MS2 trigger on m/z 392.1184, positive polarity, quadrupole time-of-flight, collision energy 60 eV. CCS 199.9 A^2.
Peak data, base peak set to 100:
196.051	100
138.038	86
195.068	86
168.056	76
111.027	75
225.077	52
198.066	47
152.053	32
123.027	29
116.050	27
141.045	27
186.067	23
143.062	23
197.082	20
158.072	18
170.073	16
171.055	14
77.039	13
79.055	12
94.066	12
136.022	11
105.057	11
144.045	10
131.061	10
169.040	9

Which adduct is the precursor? [M+H]+
Elemental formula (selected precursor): C20H18N5O2S+
Determine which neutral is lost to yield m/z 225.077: C8H9NOS
Characteristic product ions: 77.039 = phenyl
What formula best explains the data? C20H17N5O2S
Q: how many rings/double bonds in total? 15
Please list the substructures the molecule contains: amide, benzene ring, thiophene, pyrazole, pyrimidine
Compound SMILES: c1nn(-c2ccccc2)c2ncn(CC(=O)N3CCc4sccc4C3)c(=O)c12
